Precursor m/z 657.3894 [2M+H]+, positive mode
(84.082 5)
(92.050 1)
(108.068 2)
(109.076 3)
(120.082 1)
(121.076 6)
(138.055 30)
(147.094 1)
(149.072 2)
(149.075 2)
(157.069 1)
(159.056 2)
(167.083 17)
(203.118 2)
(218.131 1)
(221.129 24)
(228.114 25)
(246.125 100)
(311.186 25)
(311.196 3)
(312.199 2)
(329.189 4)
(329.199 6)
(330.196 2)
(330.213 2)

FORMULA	C18H24N4O2
RDBE	9
GROUPS	amide, secondary amine, pyridine, piperidine
NAME	N-(piperidin-4-yl)-2-propyl-N-[(pyridin-2-yl)methyl]-1,3-oxazole-4-carboxamide
SMILES	CCCc1nc(C(=O)N(Cc2ccccn2)C2CCNCC2)co1
INSTRUMENT	Bruker timsTOF Pro 2
COLLISION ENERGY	60 eV
CCS	273.2
